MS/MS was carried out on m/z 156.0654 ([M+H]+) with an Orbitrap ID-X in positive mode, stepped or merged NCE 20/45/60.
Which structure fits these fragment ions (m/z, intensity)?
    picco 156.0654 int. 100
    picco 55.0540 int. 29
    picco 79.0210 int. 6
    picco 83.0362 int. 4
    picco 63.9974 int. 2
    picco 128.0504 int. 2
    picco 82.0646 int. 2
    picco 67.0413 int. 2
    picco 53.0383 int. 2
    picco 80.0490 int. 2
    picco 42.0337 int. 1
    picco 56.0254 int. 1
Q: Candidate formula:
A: C7H9NO3
Q: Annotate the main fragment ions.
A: 83.0362 C4H5NO+
Q: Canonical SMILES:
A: O=C(O)c1nc(CCC)co1
